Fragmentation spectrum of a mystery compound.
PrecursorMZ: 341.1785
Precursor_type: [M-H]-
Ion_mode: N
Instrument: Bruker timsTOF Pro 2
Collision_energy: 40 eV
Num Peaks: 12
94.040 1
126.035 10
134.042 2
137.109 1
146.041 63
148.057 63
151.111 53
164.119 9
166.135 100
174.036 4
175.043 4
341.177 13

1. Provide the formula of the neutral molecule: C19H23FN4O
2. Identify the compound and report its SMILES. n1c(CCC(C)C)cc(NC(=O)Cc2c[nH]c3ccc(F)cc23)n1C
